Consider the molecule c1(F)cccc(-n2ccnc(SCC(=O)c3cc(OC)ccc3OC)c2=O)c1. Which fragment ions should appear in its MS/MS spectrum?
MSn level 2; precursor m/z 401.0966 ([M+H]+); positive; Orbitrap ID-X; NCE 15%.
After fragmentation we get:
tall, above 30% of base peak: [165.0546 [C9H9O3+]]
medium, 5-30%: [401.0963 [C20H18FN2O4S+]	58.0651	266.1177]
short, below 5%: [263.0287 [C12H8FN2O2S+]]
